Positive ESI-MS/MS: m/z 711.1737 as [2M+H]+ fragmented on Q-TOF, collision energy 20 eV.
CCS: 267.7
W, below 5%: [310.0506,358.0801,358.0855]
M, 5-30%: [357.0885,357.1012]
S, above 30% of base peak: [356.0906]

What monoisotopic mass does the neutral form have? 355.0838. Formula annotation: C14H17N3O6S.
